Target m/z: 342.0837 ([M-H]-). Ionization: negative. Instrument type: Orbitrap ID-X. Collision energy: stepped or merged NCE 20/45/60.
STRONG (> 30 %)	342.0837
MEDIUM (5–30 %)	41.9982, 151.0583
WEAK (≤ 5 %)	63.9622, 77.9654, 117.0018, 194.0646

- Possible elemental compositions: C18H18ClN3S (-0.1 ppm), C15H21NO4S2 (-0.7 ppm), C8H16ClF2N9S (+1.1 ppm), C7H18Cl2F3N7O (+2.3 ppm), C9H22N5O3PS2 (+2.4 ppm); 38 CHNOPSFCl formulas within 5 ppm
- Which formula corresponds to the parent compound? C15H21NO4S2
- Which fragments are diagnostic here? 41.9982 = cyanate
- Functional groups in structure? amide, sulfonamide, thiophene
- Structure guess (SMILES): CC1CCc2sc(C(=O)NS(=O)(=O)CC3CCCO3)cc2C1
